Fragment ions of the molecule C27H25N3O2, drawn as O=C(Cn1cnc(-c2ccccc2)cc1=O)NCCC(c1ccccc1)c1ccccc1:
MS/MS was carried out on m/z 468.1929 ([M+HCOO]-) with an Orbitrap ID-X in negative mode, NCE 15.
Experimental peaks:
strong (>30%): 422.1874 [C27H24N3O2-] 44.9976
medium (5-30%): 185.0713 [C11H9N2O-]
weak (<5%): 203.0816
